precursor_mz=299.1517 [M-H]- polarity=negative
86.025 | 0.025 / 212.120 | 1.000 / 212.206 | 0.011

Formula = C16H20N4O2
Fragments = 212.120 C13H14N3-
Groups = alcohol; urea; benzene ring; pyrazole
Smiles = Cc1c(C2CC2)nn(-c2ccccc2)c1NC(=O)NCCO
Instrument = Bruker timsTOF Pro 2
Collision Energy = 20 eV
Ccs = 177.4
